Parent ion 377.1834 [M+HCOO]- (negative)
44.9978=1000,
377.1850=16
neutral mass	332.1848
formula	C17H24N4O3
smiles	CC(=O)NCC1CCn2ncc(C(=O)N3CCOCC34CC4)c2C1
instrument	Orbitrap ID-X
collision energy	NCE 15/20/60 merged
